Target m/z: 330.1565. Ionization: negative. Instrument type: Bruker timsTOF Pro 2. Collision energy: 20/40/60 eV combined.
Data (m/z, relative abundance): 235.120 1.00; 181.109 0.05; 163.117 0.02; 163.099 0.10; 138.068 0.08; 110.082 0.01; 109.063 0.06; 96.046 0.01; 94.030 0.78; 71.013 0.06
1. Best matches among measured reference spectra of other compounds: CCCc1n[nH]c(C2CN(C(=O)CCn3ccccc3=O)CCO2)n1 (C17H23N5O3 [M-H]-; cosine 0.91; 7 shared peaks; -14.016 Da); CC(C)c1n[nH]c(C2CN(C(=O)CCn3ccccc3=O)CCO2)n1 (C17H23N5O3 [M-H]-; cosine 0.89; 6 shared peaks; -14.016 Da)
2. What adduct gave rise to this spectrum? [M-H]-
3. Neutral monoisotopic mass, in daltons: 331.1644
4. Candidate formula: C16H21N5O3
5. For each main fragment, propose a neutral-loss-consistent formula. 235.120 C11H15N4O2-, 163.099 C8H11N4-, 94.030 C5H4NO-
6. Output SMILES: CCc1n[nH]c(C2CN(C(=O)CCn3ccccc3=O)CCO2)n1
